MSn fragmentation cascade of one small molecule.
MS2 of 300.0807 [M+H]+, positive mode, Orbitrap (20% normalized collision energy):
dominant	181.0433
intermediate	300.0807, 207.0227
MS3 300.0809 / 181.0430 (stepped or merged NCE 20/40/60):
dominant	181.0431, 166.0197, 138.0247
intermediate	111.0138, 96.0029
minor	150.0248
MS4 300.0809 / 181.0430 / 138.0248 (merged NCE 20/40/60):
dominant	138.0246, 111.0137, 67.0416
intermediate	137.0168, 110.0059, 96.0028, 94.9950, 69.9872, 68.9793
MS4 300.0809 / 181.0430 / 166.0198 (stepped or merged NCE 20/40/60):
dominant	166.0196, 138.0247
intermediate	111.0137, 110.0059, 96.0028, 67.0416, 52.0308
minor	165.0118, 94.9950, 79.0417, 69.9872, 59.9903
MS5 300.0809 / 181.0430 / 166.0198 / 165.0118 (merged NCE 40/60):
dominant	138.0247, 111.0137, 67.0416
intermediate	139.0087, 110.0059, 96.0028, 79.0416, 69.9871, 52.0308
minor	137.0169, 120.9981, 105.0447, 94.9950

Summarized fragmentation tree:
C15H14N3O2S+, minus C7H5NO gives C8H9N2OS+, minus C2H3O gives C6H6N2S+
C15H14N3O2S+, minus C7H5NO gives C8H9N2OS+, minus CH3 gives C7H6N2OS+, minus H gives C7H5N2OS+
Q: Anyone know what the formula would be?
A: C15H13N3O2S
Q: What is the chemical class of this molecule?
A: Benzene and substituted derivatives / N-phenylureas
Q: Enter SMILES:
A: COc1ccc2nc(NC(=O)Nc3ccccc3)sc2c1
Q: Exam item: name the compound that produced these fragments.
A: Frentizole
